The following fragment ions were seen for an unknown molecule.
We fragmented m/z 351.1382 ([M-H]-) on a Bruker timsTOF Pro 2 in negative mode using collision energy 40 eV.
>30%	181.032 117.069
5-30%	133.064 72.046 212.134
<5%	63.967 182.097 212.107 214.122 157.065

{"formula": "C17H24N2O4S", "name": "2-[1-(4-cyclopropylbenzenesulfonyl)-3-hydroxypiperidin-3-yl]-N-methylacetamide", "smiles": "CNC(=O)CC1(O)CCCN(S(=O)(=O)c2ccc(C3CC3)cc2)C1"}
